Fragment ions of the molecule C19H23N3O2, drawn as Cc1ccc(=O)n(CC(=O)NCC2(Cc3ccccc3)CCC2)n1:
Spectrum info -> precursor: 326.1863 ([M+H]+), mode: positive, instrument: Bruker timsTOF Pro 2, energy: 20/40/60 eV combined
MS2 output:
91.0550 12; 95.0613 11; 105.0455 6; 123.0562 100; 151.0511 72; 176.1442 11; 326.1861 3
Collision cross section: 174.8
